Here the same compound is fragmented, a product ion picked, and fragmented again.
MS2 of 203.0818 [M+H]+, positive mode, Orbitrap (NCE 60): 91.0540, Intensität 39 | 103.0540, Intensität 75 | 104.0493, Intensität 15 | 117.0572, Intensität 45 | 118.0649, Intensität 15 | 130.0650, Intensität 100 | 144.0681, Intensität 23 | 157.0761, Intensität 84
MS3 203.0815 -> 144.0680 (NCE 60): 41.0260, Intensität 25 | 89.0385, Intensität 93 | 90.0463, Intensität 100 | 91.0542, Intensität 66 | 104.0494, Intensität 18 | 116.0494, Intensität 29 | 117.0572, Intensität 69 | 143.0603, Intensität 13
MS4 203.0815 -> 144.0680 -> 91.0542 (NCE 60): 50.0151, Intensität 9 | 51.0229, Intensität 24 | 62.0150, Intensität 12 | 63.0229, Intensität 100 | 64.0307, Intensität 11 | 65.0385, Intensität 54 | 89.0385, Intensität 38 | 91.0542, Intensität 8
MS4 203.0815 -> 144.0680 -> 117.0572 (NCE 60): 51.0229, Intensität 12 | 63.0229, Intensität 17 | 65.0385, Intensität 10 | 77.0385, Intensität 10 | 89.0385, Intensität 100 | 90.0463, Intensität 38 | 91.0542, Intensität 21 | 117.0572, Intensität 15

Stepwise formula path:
C11H11N2O2+ -(C2H3O2)-> C9H8N2+ -(CHN)-> C8H7N+
Q: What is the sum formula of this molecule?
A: C11H10N2O2
Q: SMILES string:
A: OC(=O)Cn1cncc1-c1ccccc1
Q: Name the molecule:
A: 2-(5-phenyl-1H-imidazol-1-yl)acetic acid
